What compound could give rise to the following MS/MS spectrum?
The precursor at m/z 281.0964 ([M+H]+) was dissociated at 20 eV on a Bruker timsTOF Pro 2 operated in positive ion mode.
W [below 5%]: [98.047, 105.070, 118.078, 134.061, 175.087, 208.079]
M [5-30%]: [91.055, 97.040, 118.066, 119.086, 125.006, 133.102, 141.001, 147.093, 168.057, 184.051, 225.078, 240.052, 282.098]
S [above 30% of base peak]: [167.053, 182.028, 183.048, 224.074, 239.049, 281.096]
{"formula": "C13H16N2O3S", "smiles": "CC(C)c1ccc(S(=O)(=O)Cc2nonc2C)cc1"}
